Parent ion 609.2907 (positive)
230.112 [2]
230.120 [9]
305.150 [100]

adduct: [2M+H]+
formula: C16H20N2O4
precursor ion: C32H41N4O8+
fragments: 305.150 C16H21N2O4+, 230.120 C14H16NO2+
smiles: O=C(O)CNC(=O)c1ccc(CNC(=O)C2CCCC2)cc1
name: 2-({4-[(cyclopentylformamido)methyl]phenyl}formamido)acetic acid
instrument: Bruker timsTOF Pro 2
collision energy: 20 eV
ccs: 245.3
